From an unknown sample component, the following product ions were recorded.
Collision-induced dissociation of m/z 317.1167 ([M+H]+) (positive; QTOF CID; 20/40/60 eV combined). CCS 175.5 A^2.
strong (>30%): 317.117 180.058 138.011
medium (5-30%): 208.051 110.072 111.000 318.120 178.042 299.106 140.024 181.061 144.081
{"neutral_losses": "H2O (water) to 299.106", "formula": "C16H17ClN4O", "groups": "amide, aniline nitrogen, benzene ring, pyrrolidine, pyrimidine, aryl chloride", "smiles": "O=C(NCc1ncccn1)C1CCN(c2ccccc2Cl)C1", "name": "1-(2-chlorophenyl)-N-[(pyrimidin-2-yl)methyl]pyrrolidine-3-carboxamide"}
